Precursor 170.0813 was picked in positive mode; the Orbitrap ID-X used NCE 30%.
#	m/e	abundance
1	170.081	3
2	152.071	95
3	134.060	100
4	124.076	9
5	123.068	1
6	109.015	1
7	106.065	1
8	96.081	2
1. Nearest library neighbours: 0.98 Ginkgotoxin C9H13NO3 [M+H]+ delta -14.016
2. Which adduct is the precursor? [M+H]+
3. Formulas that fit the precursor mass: C8H11NO3 (+0.8 ppm), C6H13F2NS (+2.1 ppm)
4. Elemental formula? C8H11NO3
5. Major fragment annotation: 152.071 C8H10NO2+, 134.060 C8H8NO+, 124.076 C7H10NO+
6. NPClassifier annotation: Alkaloids / Nicotinic acid alkaloids / Pyridine alkaloids
7. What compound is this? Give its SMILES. Cc1ncc(CO)c(CO)c1O
8. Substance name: pyridoxine
9. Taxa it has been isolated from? Homo sapiens, Escherichia coli
